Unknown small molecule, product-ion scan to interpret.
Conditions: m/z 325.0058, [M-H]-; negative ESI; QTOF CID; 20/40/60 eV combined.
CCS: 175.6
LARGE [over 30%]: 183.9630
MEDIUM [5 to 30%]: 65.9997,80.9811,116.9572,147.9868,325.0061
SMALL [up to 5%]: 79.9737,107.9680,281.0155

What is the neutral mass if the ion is [M-H]-? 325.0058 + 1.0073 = 326.0131 Da.
113 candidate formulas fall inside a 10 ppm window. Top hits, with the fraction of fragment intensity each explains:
C6H10F4N4O3S2 +0.1 ppm, 100%
C13H11ClN2O4S +0.8 ppm, 100%
C12H11N2O5PS +1.4 ppm, 100%
C10H13F2N2O2PS2 +2.0 ppm, 100%
C9H12FN2O6PS -2.1 ppm, 100%
Fragments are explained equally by C13H11ClN2O4S and C6H10F4N4O3S2; identified formula C13H11ClN2O4S (+0.8 ppm, RDBE 9).
How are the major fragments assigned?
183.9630 C7H3ClNOS-, loss of C6H7NO3
147.9868 C7H2NOS-, loss of C6H8ClNO3
116.9572 C4H2ClS-, loss of C9H8N2O4
80.9811 C4HS-, loss of C9H9ClN2O4
79.9737 C4S-, loss of C9H10ClN2O4
65.9997 C3NO-, loss of C10H10ClNO3S
Annotated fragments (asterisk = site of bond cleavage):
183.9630 *c1cc(-c2ccc(Cl)s2)on1
147.9868 *c1cc(-c2ccc(*)s2)on1
116.9572 *c1ccc(Cl)s1
80.9811 *c1ccc(*)s1
Best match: n1oc(-c2ccc(Cl)s2)cc1C(=O)N1CCC(C(=O)O)C1 [C13H11ClN2O4S]
Some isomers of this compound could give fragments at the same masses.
